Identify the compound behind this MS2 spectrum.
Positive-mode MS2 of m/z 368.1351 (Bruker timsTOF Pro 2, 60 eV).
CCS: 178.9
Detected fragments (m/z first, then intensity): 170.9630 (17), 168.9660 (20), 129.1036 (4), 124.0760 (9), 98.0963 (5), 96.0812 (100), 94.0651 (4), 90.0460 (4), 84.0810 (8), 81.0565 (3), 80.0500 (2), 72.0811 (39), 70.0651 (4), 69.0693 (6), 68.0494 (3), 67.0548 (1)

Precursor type [M+H]+; M(neutral) = 368.1351 - 1.0073 = 367.1278 Da.
Elemental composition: C17H26BrN3O, +5.2 ppm, RDBE 6.
Sub-formulas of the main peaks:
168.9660 C7H6Br+, loss of C10H21N3O
124.0760 C7H10NO+, loss of C10H17BrN2
98.0963 C6H12N+, loss of C11H15BrN2O
96.0812 C6H10N+, loss of C11H17BrN2O
90.0460 C7H6+, loss of C10H21BrN3O
84.0810 C5H10N+, loss of C12H17BrN2O; tetrahydropyridinium (piperidine type)
72.0811 C4H10N+, loss of C13H17BrN2O
70.0651 C4H8N+, loss of C13H19BrN2O
69.0693 C5H9+, loss of C12H18BrN3O
Annotation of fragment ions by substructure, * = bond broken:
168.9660 *Cc1ccccc1Br
124.0760 *C(=O)CN1CCC(*)CC1
98.0963 *CN1CCC(*)CC1
96.0812 *CN1CCC(*)CC1
The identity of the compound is CCCNC(=O)CN1CCC(NCc2ccccc2Br)CC1, formula C17H26BrN3O.
